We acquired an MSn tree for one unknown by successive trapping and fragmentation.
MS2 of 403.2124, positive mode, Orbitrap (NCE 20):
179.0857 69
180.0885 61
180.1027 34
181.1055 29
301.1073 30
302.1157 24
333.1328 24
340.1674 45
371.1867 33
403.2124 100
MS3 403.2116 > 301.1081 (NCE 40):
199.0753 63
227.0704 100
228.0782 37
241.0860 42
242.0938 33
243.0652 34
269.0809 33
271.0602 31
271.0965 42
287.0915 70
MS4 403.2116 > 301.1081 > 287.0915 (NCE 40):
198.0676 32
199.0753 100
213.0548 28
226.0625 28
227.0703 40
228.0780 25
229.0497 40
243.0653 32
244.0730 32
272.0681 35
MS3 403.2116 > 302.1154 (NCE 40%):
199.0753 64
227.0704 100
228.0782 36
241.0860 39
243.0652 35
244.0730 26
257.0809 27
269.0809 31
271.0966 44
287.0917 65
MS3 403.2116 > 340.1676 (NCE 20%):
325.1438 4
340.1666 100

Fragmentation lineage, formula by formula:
C23H31O6+ -(C6H14O)-> C17H17O5+ -(CH2)-> C16H15O5+
C23H31O6+ -(C6H13O)-> C17H18O5+
C23H31O6+ -(C2H7O2)-> C21H24O4+
Question: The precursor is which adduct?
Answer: [M+H]+
Question: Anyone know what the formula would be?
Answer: C23H30O6
Question: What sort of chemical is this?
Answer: Phenylpropanoids and polyketides > Tannins > Hydrolyzable tannins
Question: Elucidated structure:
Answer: c1(OC)c(OC)cc2c(c1O)-c1c(cc(OC)c(OC)c1OC)CC(C)C(C)C2
Question: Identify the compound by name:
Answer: Schisanhenol
Question: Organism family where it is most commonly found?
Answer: Schisandraceae
